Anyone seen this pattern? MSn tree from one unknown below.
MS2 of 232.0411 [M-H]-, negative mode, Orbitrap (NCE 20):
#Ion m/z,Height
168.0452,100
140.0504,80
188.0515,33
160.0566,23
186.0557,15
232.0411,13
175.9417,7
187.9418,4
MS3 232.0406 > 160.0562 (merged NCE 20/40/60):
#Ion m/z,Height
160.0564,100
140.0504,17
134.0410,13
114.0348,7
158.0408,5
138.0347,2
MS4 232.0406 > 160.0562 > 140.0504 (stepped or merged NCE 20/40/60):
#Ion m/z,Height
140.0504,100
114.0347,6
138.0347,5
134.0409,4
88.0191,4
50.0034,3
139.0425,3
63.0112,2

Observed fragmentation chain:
C12H7FNO3- -(C2O3)-> C10H7FN- -(FH)-> C10H6N-
What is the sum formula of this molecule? C12H8FNO3. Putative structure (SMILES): O=C(O)c1ccc(=O)n(-c2ccccc2F)c1.
